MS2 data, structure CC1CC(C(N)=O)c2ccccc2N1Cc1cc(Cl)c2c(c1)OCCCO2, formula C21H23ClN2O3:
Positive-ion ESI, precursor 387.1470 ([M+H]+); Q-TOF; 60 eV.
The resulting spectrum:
77.039:13[C6H5+] 105.070:7[C8H9+] 111.000:8[C6H4Cl+] 113.016:7[C6H6Cl+] 138.995:10[C7H4ClO+] 157.005:31[C7H6ClO2+] 169.005:100[C8H6ClO2+] 197.037:9[C10H10ClO2+]
Collision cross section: 190.9
